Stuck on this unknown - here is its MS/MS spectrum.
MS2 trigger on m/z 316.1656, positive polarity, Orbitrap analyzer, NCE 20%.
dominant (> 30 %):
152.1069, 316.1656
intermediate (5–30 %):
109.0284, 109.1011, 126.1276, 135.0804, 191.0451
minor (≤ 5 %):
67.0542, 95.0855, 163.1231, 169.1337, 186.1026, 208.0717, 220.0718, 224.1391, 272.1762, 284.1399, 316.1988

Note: [M+H]+ assumed; M = 316.1656 - 1.0073 = 315.1583 Da.
The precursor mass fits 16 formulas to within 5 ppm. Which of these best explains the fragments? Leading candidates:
C17H21N3O3 +0.1 ppm, 100%
C8H23FN7O3P -0.3 ppm, 89%
C14H22FN3O4 -3.5 ppm, 86%
m/z 169.1337 -> C9H17N2O+ (from C17H21N3O3); no match within C8H23FN7O3P.
C17H21N3O3 explains the most fragment signal, so it is taken as the formula (+0.1 ppm, 9 rings plus double bonds).
Diagnostic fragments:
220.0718 C10H10N3O3+, loss of C7H12
208.0717 C9H10N3O3+, loss of C8H12
191.0451 C9H7N2O3+, loss of C8H15N
152.1069 C9H14NO+, loss of C8H8N2O2
135.0804 C9H11O+, loss of C8H11N3O2
126.1276 C8H16N+, loss of C9H6N2O3
109.1011 C8H13+, loss of C9H9N3O3
Proposed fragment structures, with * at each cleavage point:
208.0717 *N(*)C(=O)Nc1cc(-c2ccoc2C)on1
191.0451 *C(=O)Nc1cc(-c2ccoc2C)on1
152.1069 *C(=O)N1CC2CCCCC2C1
126.1276 *N1CC2CCCCC2C1
ID: Cc1occc1-c1cc(NC(=O)N2CC3CCCCC3C2)no1  FORMULA: C17H21N3O3
